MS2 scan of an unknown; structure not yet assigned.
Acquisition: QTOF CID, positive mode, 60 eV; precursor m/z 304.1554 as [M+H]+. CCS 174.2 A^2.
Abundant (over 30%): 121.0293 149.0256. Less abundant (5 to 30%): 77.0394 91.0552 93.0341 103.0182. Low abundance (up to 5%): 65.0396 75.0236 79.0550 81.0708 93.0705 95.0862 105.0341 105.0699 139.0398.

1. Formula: C17H21NO4
2. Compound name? 4-{1-methyl-8-oxa-2-azaspiro[4.5]decane-2-carbonyl}benzoic acid
3. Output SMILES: CC1N(C(=O)c2ccc(C(=O)O)cc2)CCC12CCOCC2
